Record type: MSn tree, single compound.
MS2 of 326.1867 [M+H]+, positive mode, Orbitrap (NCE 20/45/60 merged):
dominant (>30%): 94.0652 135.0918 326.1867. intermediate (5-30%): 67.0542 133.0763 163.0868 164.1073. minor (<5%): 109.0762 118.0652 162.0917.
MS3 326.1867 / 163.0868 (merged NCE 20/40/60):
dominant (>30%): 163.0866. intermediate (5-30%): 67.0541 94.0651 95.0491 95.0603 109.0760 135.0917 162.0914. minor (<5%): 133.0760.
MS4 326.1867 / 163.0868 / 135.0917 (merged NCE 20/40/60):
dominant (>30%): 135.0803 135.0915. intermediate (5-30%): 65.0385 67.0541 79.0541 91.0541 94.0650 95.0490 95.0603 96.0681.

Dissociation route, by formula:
C19H24N3O2+, minus C10H13NO gives C9H11N2O+, minus CO gives C8H11N2+
formula	C19H23N3O2
smiles	c1cc(OC)cc2c1CN(C(=O)C1CCc3nc(C)[nH]c3C1)CC2
